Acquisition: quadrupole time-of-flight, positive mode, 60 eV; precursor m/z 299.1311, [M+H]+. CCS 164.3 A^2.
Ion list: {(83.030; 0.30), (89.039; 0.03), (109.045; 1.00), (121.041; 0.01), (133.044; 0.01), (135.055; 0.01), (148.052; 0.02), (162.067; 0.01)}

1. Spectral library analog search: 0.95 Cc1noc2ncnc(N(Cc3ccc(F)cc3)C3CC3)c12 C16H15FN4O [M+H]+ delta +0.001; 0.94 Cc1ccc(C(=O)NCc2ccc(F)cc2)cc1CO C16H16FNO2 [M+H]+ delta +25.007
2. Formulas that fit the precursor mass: C16H15FN4O (+2.8 ppm), C10H17F3N4O3 (-4.9 ppm), C12H21ClF2N2O2 (-7.2 ppm); 32 CHNOPSFCl formulas within 10 ppm
3. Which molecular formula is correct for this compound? C16H15FN4O
4. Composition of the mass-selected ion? C16H16FN4O+
5. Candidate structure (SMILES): Cc1noc2ncnc(N(Cc3ccccc3F)C3CC3)c12
